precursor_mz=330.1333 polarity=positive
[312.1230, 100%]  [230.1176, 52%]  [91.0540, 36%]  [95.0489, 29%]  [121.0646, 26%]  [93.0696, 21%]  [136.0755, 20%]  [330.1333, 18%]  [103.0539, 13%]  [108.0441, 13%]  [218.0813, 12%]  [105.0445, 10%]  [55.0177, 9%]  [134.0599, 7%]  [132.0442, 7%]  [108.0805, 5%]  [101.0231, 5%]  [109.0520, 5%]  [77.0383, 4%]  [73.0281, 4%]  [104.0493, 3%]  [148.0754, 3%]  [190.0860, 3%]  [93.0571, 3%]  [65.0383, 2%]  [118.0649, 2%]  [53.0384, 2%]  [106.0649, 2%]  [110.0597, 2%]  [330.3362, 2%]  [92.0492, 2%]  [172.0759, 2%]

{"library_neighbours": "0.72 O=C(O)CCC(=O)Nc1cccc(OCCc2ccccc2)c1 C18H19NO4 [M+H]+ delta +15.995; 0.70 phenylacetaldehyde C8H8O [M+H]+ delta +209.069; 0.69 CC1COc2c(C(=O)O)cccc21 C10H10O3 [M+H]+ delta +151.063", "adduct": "[M+H]+", "formula": "C18H19NO5", "smiles": "O=C(O)CCC(=O)Nc1ccc(OCCOc2ccccc2)cc1", "name": "4-oxo-4-[4-(2-phenoxyethoxy)anilino]butanoic acid", "instrument": "Orbitrap ID-X", "collision_energy": "stepped or merged NCE 15/20/60"}
